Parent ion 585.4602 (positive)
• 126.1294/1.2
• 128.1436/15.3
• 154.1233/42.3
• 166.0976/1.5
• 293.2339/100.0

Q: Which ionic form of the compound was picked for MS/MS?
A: [2M+H]+
Q: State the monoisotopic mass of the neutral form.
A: 292.2263
Q: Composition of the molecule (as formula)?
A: C16H28N4O
Q: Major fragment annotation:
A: 293.2339 C16H29N4O+, 154.1233 C9H16NO+, 128.1436 C8H18N+
Q: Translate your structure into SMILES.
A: Cc1[nH]ncc1CCCNC(=O)N1CC(C)CCCC1C
Q: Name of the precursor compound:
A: 2,6-dimethyl-N-[3-(5-methyl-1H-pyrazol-4-yl)propyl]azepane-1-carboxamide
Q: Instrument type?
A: Bruker timsTOF Pro 2
Q: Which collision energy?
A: 20/40/60 eV combined
Q: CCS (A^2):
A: 249.4
